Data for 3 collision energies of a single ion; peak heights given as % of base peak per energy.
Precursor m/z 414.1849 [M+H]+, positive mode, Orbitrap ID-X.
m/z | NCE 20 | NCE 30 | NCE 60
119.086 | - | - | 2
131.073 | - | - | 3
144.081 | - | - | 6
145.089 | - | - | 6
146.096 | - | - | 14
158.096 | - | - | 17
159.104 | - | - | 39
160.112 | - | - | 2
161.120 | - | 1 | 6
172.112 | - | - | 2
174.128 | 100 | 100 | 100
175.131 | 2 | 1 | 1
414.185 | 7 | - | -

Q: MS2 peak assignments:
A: 174.128 C12H16N+, 159.104 C11H13N+, 158.096 C11H12N+, 146.096 C10H12N+
Q: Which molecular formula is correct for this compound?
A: C22H27N3O3S
Q: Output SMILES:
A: N1(C(=O)CN2CCCc3c(C)cc(C)cc32)c2ccc(S(N)(=O)=O)cc2CC1C
